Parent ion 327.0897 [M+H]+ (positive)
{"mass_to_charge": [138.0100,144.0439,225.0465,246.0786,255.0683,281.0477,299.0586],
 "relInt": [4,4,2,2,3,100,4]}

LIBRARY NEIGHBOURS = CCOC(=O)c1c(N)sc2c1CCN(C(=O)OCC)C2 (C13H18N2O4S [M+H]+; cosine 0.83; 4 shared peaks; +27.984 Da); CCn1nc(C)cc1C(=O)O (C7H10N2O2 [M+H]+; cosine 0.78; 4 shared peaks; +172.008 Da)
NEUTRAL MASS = 326.0822
FORMULA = C18H15ClN2O2
FRAGMENTS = 299.0586 C16H12ClN2O2+, 281.0477 C16H10ClN2O+, 255.0683 C15H12ClN2+
NEUTRAL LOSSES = C2H4 (ethylene) to 299.0586; C2H6O (ethanol) to 281.0477
SMILES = CCOC(=O)c1cn(-c2ccc(Cl)cc2)nc1-c1ccccc1
INSTRUMENT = Orbitrap ID-X
COLLISION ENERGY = 45% (normalized)
